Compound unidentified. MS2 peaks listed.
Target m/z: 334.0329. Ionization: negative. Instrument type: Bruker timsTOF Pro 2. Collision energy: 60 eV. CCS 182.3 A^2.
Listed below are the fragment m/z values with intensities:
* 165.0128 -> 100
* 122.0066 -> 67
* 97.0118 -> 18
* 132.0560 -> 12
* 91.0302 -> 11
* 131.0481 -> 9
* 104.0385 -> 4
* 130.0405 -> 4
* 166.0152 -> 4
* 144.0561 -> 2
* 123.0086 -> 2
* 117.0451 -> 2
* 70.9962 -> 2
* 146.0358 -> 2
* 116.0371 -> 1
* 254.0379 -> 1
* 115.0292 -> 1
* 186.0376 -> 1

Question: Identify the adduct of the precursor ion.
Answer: [M-H]-
Question: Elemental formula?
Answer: C14H13N3O3S2
Question: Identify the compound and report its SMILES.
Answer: Cc1cscc1-c1nc(-c2cccc(NS(C)(=O)=O)c2)no1
